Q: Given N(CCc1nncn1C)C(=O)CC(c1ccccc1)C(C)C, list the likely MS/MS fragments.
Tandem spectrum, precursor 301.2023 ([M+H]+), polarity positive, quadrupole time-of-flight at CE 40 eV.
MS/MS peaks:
| ProductMz | int | label |
| :--- | :--- | :--- |
| 110.072 | 1.00 | C5H8N3+ |
| 127.098 | 0.76 | C5H11N4+ |
| 98.072 | 0.62 | C4H8N3+ |
| 91.055 | 0.51 | C7H7+ |
| 133.102 | 0.08 | C10H13+ |
| 105.070 | 0.04 | C8H9+ |
Ion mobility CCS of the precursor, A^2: 168.3
